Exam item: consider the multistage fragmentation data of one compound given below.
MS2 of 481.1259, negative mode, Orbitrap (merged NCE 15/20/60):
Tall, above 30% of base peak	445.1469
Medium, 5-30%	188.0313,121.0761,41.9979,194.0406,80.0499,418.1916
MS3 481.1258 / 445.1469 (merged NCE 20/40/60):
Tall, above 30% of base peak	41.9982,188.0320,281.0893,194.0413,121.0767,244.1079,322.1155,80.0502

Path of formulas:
C22H21ClF3N4O3-, minus ClH gives C22H20F3N4O3-
Q: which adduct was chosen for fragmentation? [M+Cl]-
Top-ranked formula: C22H21F3N4O3
Tentative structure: O=C(NCc1ccco1)c1cc(C2CCN(C(=O)c3cccc(C(F)(F)F)c3)CC2)[nH]n1
